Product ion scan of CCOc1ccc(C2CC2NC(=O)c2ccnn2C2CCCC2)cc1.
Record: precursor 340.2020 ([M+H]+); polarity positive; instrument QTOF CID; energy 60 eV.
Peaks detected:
77.040:17[C6H5+] 79.055:14[C6H7+] 95.025:100[C4H3N2O+] 103.055:11[C8H7+] 105.070:65[C8H9+] 107.050:48[C7H7O+] 115.055:7[C9H7+] 131.050:3[C9H7O+] 133.066:44[C9H9O+] 148.076:4[C9H10NO+] 178.124:4[C11H16NO+]
